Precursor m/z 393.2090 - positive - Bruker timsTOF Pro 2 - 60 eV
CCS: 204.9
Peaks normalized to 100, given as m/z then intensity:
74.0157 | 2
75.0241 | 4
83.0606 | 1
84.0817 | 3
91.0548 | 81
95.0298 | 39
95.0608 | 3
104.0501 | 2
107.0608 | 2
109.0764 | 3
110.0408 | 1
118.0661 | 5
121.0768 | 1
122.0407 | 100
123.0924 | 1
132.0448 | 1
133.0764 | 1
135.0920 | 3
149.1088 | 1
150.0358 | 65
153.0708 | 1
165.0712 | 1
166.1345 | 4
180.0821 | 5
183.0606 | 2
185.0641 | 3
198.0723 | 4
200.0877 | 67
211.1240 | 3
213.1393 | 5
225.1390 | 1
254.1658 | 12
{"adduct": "[M+H]+", "neutral_mass": "392.2012", "precursor_ion": "C23H26FN4O+", "fragments": "200.0877 C13H11FN+; 198.0723 C13H9FN+; 150.0358 C8H5FNO+; 122.0407 C7H5FN+; 95.0298 C6H4F+", "diagnostic_ions": "84.0817 = tetrahydropyridinium (piperidine type)", "formula": "C23H25FN4O", "rdbe": "13", "groups": "amide, tertiary amine, benzene ring, piperidine, pyrazole, aryl fluoride", "smiles": "Cn1nccc1C1CCN(C(C(=O)Nc2ccc(F)cc2)c2ccccc2)CC1"}
